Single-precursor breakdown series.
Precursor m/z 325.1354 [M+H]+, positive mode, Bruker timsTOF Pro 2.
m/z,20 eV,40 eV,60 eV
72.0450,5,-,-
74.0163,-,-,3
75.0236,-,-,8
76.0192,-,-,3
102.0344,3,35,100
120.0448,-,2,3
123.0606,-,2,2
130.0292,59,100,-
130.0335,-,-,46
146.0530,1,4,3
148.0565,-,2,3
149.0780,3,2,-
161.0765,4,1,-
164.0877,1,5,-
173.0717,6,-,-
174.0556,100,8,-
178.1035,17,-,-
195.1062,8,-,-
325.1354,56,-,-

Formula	C19H17FN2O2
Name	3-[2-(4-fluoro-3-methylphenyl)morpholine-4-carbonyl]benzonitrile
Smiles	Cc1cc(C2CN(C(=O)c3cccc(C#N)c3)CCO2)ccc1F
